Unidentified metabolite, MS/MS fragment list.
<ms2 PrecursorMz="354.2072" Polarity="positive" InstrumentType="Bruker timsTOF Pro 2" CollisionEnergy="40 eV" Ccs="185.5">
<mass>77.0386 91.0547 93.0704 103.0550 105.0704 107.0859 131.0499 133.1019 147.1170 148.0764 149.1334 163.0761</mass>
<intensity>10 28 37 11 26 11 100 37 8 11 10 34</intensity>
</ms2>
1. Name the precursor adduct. [M+H-H2O]+
2. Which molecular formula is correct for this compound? C22H29NO4
3. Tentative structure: COC(=O)c1ccc(CCNC(=O)CC23CC4CC(CC(O)(C4)C2)C3)cc1
4. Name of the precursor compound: methyl 4-{2-[2-(3-hydroxyadamantan-1-yl)acetamido]ethyl}benzoate
